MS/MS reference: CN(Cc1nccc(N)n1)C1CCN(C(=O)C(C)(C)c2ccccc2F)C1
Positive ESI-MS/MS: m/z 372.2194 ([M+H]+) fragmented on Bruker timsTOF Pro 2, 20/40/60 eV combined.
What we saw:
+++ (above 30% of base peak)	372.2202; 109.0452; 137.0768
++ (5-30%)	234.1293; 139.0977; 96.0559; 110.0968
+ (below 5%)	344.1895; 70.0653; 191.1292
Ion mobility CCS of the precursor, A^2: 182.4
